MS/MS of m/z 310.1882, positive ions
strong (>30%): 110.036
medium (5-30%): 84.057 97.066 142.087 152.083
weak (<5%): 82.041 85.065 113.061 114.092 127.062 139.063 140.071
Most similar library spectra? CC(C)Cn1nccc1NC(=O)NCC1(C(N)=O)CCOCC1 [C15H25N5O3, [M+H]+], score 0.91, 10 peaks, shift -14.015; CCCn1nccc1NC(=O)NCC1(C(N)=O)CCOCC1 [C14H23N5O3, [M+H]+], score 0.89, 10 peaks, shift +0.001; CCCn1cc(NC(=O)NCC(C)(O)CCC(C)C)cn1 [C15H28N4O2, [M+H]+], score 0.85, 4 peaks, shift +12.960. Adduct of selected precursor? [M+H]+. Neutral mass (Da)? 309.1801. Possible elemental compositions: C14H23N5O3 (+2.7 ppm), C12H25F2N5S (+3.4 ppm), C11H27N5O3S (-8.2 ppm); 13 CHNOPSFCl formulas within 10 ppm. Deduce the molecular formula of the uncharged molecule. C14H23N5O3. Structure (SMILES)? c1(NC(=O)NCC2(C(N)=O)CCOCC2)ccnn1C(C)C. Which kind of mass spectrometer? Bruker timsTOF Pro 2. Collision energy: 40 eV. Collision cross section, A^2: 173.9.
